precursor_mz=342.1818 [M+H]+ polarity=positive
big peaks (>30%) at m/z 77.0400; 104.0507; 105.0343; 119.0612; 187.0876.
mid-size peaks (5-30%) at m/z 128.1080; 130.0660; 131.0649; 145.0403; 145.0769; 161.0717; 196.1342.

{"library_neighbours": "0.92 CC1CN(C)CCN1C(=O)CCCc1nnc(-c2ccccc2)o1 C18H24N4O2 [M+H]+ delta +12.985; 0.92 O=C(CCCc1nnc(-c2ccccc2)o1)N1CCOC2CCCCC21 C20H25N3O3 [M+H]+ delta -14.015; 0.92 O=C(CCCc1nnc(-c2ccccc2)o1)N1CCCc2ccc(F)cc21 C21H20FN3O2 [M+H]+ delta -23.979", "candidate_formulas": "C10H25FN7O3P (+1.4 ppm), C19H23N3O3 (+1.7 ppm), C14H23F4N3O2 (+5.5 ppm), C13H28ClN3O5 (+8.1 ppm), C14H21F2N7O (-8.9 ppm); 40 CHNOPSFCl formulas within 10 ppm", "formula": "C19H23N3O3", "diagnostic_ions": "77.0400 = phenyl", "smiles": "O=C(CCCc1nnc(-c2ccccc2)o1)N1CCOC2CCCC21", "name": "1-[(4aR,7aS)-octahydrocyclopenta[b][1,4]oxazin-4-yl]-4-(5-phenyl-1,3,4-oxadiazol-2-yl)butan-1-one", "instrument": "Bruker timsTOF Pro 2", "collision_energy": "60 eV", "ccs": "187.3"}
